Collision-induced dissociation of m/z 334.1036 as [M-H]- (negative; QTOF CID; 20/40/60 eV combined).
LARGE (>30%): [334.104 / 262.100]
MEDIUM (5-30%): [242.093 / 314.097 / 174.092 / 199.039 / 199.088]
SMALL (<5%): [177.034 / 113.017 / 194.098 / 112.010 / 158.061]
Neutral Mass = 335.1104
Fragments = 314.097 C16H16N3O2S-, 199.088 C12H11N2O-, 174.092 C11H12NO-, 113.017 C4H5N2S-
Formula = C16H18FN3O2S
Rdbe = 9
Smiles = Cc1cnc(NC(=O)c2ccc(NC(=O)CC(C)C)c(F)c2)s1
